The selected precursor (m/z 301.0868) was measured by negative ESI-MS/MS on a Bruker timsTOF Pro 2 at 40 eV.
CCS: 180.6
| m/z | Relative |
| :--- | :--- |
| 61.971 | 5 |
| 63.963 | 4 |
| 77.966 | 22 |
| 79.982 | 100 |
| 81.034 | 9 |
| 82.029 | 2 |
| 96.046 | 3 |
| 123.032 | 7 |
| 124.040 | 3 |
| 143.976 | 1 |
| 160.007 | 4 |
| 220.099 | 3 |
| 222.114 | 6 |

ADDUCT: [M-H]-
FORMULA: C12H18N2O5S
SMILES: Cc1oc(S(N)(=O)=O)cc1C(=O)NC1(C)CCCOC1
NAME: 2-methyl-N-(3-methyloxan-3-yl)-5-sulfamoylfuran-3-carboxamide
